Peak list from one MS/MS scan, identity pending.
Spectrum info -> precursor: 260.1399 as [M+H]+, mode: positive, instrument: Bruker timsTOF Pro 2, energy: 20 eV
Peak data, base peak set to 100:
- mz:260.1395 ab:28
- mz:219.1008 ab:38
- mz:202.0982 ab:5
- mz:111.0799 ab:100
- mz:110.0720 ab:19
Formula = C14H17N3O2
Groups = benzene ring
Smiles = C=CCOc1ccc(OCc2nnc(C)n2C)cc1
